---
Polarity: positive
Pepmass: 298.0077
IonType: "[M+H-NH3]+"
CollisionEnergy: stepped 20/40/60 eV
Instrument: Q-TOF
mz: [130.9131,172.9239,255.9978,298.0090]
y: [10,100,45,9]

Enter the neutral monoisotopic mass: 314.0266. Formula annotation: C12H15BrN2O3. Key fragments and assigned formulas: 255.9978 C10H11BrNO2+, 172.9239 C5H2BrO2+. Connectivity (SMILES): NC(=O)CC1CCCCN1C(=O)c1ccoc1Br. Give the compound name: 2-[1-(2-bromofuran-3-carbonyl)piperidin-2-yl]acetamide.
